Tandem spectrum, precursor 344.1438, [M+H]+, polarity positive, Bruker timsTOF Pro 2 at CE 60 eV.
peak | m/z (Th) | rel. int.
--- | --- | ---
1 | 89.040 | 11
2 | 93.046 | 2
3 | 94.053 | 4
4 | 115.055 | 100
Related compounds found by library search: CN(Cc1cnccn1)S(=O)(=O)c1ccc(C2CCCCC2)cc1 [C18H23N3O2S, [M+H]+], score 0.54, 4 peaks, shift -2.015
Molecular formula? C18H21N3O2S
Give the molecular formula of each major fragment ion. 115.055 C9H7+; 94.053 C5H6N2+
Suggested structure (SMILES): N1(CC#Cc2ccccc2)CCS(=O)(=O)CC1c1cnn(CC)c1
What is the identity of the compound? 3-(1-ethyl-1H-pyrazol-4-yl)-4-(3-phenylprop-2-yn-1-yl)-1lambda6-thiomorpholine-1,1-dione
